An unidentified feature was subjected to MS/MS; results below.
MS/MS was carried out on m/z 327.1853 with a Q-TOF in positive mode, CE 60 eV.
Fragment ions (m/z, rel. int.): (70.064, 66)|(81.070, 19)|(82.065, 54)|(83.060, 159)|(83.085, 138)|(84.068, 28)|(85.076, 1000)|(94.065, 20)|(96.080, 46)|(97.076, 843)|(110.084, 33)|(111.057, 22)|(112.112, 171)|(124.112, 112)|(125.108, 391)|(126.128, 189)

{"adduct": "[M+H]+", "formula": "C15H26N4O2S", "smiles": "Cc1cnn(C)c1S(=O)(=O)N1CCN(C2CCCCC2)CC1"}
